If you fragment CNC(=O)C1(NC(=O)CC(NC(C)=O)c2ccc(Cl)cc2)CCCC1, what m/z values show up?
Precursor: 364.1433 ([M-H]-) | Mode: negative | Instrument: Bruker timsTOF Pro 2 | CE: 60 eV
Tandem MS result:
strong (>30%): 138.0421 141.1026
medium (5-30%): 124.0791 147.0922 167.0807 167.0841 246.0681
weak (<5%): 108.0430 125.0154 125.0176 180.0196
